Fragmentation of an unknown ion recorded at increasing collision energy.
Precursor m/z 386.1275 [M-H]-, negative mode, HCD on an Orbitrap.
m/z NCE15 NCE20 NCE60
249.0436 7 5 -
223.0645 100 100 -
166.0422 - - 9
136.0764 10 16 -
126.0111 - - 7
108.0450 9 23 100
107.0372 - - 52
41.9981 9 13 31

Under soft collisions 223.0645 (C11H12ClN2O-) leads; under hard collisions 108.0450 (C6H6NO-) leads.
What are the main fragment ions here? 223.0645 C11H12ClN2O-, 136.0764 C8H10NO-, 108.0450 C6H6NO-, 41.9981 CNO-. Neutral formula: C20H22ClN3O3. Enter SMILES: CCOc1ccccc1NC(=O)NCC1CC(=O)N(c2ccc(Cl)cc2)C1.
